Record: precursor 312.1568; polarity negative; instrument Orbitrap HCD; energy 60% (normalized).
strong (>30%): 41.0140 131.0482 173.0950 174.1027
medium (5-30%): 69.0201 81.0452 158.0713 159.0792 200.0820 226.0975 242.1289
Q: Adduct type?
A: [M-H]-
Q: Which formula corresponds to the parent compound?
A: C15H19N7O
Q: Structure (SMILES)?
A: CC(C)c1nc2ccc(NC(=O)CCCn3cnnn3)cc2[nH]1
